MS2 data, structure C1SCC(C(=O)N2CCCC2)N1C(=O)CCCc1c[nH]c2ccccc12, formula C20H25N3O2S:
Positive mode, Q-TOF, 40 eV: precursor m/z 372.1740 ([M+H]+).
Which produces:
MZ	I %	label
72.081	5	C4H10N+
84.081	4	C5H10N+
88.022	14	C3H6NS+
130.066	10	C9H8N+
144.081	6	C10H10N+
158.097	7	C11H12N+
168.081	13	C12H10N+
186.092	100	C12H12NO+
Ion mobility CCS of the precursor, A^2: 181.0
